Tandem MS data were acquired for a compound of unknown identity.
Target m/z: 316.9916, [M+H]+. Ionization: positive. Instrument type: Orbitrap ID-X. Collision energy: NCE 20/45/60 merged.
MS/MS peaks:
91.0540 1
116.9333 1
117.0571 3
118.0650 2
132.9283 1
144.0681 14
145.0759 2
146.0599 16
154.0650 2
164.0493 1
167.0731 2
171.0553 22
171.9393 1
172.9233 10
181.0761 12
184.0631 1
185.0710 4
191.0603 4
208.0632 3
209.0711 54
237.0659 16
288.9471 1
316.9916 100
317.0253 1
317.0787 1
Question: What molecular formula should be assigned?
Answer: C14H9BrN2O2
Question: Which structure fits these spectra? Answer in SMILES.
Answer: N(C(=O)c1ccc(Br)o1)c1cccc2ncccc12
